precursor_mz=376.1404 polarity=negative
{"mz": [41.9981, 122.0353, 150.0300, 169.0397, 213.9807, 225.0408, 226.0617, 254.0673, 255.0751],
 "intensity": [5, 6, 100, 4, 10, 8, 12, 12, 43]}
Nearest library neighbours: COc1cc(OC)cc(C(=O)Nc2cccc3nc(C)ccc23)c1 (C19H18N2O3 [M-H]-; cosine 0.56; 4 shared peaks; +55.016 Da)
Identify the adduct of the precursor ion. [M-H]-
Determine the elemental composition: C20H19N5O3
Determine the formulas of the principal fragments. 254.0673 C12H8N5O2-, 225.0408 C11H5N4O2-, 150.0300 C6H4N3O2-, 41.9981 CNO-
Candidate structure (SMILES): COc1ccc(Cn2c(=O)n(C)c(=O)c3c(Nc4ccccc4)[nH]nc32)cc1
Which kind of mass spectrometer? Orbitrap ID-X
Collision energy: NCE 60
